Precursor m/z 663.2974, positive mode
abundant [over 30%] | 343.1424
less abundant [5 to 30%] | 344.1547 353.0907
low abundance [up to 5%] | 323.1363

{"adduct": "[2M+Na]+", "formula": "C17H21FN2O3", "instrument": "Bruker timsTOF Pro 2", "collision_energy": "40 eV", "ccs": "252.6"}
